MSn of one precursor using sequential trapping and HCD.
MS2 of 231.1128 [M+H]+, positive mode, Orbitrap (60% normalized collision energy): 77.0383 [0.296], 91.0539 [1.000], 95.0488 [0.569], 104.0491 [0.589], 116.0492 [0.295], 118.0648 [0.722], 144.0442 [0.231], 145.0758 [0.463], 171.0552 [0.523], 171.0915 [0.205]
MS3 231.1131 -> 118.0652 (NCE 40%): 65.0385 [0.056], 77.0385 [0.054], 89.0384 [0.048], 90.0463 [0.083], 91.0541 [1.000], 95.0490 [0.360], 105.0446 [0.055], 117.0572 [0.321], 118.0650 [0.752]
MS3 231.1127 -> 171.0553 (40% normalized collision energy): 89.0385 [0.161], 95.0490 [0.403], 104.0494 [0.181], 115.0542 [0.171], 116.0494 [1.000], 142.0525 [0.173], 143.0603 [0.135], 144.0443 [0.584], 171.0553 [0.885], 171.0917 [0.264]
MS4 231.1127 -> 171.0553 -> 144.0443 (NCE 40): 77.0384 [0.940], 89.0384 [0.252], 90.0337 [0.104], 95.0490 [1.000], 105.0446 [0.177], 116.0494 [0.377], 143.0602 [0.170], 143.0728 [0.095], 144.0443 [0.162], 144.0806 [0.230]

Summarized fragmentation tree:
C13H15N2O2+ -(C3H8O)-> C10H7N2O+ -(CHN)-> C9H6NO+
Which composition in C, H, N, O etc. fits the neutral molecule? C13H14N2O2
Candidate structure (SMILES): CC(C)c1c(C(=O)O)cnn1-c1ccccc1
